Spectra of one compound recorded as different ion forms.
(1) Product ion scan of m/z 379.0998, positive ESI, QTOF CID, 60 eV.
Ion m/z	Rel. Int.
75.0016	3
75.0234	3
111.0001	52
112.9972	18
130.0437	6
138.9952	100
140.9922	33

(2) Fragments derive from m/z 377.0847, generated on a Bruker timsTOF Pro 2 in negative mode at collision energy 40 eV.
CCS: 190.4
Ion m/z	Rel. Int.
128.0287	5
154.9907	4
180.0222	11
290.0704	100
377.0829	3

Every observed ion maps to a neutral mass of 378.0925 from 379.0998 as [M+H]+; 378.0920 from 377.0847 as [M-H]-.
formula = C17H19ClN4O2S
fragments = from the [M+H]+ precursor, 138.9952 C7H4ClO+, 130.0437 C4H8N3S+, 111.0001 C6H4Cl+, 75.0234 C6H3+
smiles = CCc1nnc(NC(=O)C2CCCN(C(=O)c3ccc(Cl)cc3)C2)s1
